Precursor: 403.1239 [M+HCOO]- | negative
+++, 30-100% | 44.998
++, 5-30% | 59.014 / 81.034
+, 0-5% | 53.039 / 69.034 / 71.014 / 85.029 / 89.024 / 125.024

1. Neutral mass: 358.1264
2. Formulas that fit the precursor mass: C10H20F6N4OS (-1.4 ppm), C16H22O9 (-1.9 ppm), C12H19ClN8O3 (-3.3 ppm); 45 CHNOPSFCl formulas within 5 ppm
3. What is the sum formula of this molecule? C16H22O9
4. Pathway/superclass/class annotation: Terpenoids; Monoterpenoids; Secoiridoid monoterpenoids
5. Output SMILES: C=CC1C(OC2OC(CO)C(O)C(O)C2O)OC=C2C(=O)OCCC21
6. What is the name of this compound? Sweroside
7. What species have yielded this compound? Swertia japonica, Lonicera japonica, Gentiana lutea, among others
8. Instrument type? Orbitrap ID-X
9. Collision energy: NCE 60
